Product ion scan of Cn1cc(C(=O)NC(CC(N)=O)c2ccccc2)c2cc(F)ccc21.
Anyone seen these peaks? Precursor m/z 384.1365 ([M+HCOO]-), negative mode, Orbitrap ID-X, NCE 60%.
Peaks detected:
**dominant (above 30% of base peak)** 41.9981 44.9978 58.0294
